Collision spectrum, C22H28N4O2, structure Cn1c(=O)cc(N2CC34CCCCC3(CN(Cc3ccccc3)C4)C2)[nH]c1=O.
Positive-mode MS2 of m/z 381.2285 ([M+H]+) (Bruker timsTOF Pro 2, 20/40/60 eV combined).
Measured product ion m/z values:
<MZ>65.039 91.055 122.097 134.097 136.113 165.139 212.144 255.186 307.181 381.229</MZ>
<ab>2 100 9 8 3 5 18 11 5 98</ab>
<label>"" "C7H7+" "C8H12N+" "C9H12N+" "C9H14N+" "C10H17N2+" "C15H18N+" "C17H23N2+" "" "C22H29N4O2+"</label>
Ion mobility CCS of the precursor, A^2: 199.3
